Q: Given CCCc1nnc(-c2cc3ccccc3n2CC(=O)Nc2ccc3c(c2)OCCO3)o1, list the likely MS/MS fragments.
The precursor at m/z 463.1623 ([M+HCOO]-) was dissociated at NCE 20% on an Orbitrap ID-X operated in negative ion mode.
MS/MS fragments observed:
<mz_values>44.998 317.096 347.114 417.157</mz_values>
<intensity_values>6 6 7 100</intensity_values>
